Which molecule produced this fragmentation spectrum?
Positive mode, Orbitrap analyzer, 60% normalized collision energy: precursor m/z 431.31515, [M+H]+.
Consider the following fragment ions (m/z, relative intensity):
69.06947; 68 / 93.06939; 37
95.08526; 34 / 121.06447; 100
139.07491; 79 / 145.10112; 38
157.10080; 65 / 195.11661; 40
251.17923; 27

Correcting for [M+H]+, the parent compound comes out at 431.31515 - 1.0073 = 430.3079 Da.
17 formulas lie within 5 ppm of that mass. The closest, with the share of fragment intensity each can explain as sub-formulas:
C27H42O4 -1.0 ppm, 86%
C21H43N4O3P +1.4 ppm, 65%
C20H39FN6O3 +2.6 ppm, 65%
C25H41F3O2 +4.7 ppm, 65%
The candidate C27H42O4 wins on explained fragment intensity; error -1.0 ppm, RDBE 7.
Taking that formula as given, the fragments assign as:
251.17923 C19H23+, loss of C8H20O4
195.11661 C15H15+, loss of C12H28O4
157.10080 C12H13+, loss of C15H30O4
145.10112 C11H13+, loss of C16H30O4
139.07491 C8H11O2+, loss of C19H32O2
121.06447 C8H9O+, loss of C19H34O3
95.08526 C7H11+, loss of C20H32O4
93.06939 C7H9+, loss of C20H34O4
69.06947 C5H9+, loss of C22H34O4; prenyl cation
Suggested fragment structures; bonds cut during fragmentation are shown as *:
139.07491 *C=C1CC(O)CC(O)C1(*)C
69.06947 *CCC(C)C*
Anyone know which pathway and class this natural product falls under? Terpenoids; Steroids; Spirostane steroids
Source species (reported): Tribulus terrestris, Sansevieria hyacinthoides, among others
Annotated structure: (25RS)-Ruscogenin (C27H42O4), CC1CCC2(OC1)OC1CC3C4CC=C5CC(O)CC(O)C5(C)C4CCC3(C)C1C2C
